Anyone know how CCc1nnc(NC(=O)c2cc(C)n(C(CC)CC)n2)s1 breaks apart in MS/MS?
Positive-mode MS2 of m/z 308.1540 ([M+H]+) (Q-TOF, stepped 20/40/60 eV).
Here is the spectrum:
109.041;100  130.044;9  179.119;57  238.077;10  308.154;98
CCS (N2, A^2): 177.3
